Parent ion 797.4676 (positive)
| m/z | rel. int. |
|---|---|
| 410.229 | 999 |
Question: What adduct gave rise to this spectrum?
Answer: [2M+Na]+
Question: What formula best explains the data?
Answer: C19H29N7O2
Question: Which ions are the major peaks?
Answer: 410.229 C19H29N7NaO2+
Question: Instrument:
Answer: Bruker timsTOF Pro 2
Question: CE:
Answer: 40 eV
Question: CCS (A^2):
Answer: 279.7
